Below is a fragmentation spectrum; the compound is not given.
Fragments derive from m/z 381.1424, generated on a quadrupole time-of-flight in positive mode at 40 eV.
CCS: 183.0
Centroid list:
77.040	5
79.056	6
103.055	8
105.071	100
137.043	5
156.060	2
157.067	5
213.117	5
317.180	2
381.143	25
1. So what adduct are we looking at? [M+H]+
2. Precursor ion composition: C17H25N4O2S2+
3. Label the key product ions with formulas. 213.117 C9H17N4S+; 105.071 C8H9+; 103.055 C8H7+; 79.056 C6H7+; 77.040 C6H5+
4. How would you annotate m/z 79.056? C6H7+
5. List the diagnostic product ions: 77.040 = phenyl
6. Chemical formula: C17H24N4O2S2
7. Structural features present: aniline nitrogen, sulfonamide, benzene ring
8. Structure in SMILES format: CCc1nsc(N2CCCN(S(=O)(=O)CCc3ccccc3)CC2)n1
